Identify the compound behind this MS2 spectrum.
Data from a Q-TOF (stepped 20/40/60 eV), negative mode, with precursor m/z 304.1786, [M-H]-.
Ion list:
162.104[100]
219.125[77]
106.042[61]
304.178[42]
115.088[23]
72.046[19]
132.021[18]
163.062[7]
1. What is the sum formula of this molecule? C15H23N5O2
2. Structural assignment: CNC(=O)CCN(C)C(=O)Nc1cc(C#N)cn1C(C)(C)C
